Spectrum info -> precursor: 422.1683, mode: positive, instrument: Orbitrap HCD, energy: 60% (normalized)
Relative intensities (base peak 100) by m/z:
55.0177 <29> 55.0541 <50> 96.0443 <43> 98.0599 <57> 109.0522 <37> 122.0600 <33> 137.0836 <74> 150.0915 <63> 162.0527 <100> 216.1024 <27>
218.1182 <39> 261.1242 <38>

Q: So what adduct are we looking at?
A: [M+H]+
Q: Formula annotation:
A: C21H22F3N3O3
Q: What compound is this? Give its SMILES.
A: CCOc1ccc(N2CC(CNC(=O)Nc3ccc(C(F)(F)F)cc3)CC2=O)cc1
